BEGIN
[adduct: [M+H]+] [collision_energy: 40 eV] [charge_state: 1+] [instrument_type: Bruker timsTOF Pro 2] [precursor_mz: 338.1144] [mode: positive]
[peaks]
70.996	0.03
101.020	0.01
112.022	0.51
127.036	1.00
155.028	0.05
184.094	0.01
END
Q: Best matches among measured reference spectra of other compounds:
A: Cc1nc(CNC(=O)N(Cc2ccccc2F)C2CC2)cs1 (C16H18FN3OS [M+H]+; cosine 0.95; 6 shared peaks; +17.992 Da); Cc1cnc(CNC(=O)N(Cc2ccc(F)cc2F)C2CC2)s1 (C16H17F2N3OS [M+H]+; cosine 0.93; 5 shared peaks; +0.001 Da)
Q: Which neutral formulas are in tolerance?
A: C12H21Cl2N5O2 (-0.3 ppm), C16H17F2N3OS (+3.2 ppm), C16H20FN3S2 (-3.4 ppm); 70 CHNOPSFCl formulas within 10 ppm
Q: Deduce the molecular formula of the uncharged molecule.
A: C16H17F2N3OS
Q: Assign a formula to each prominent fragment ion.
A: 155.028 C6H7N2OS+, 127.036 C7H5F2+, 112.022 C5H6NS+
Q: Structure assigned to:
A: 1-cyclopropyl-1-[(2,4-difluorophenyl)methyl]-3-[(2-methyl-1,3-thiazol-4-yl)methyl]urea
Q: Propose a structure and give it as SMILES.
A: Cc1nc(CNC(=O)N(Cc2ccc(F)cc2F)C2CC2)cs1
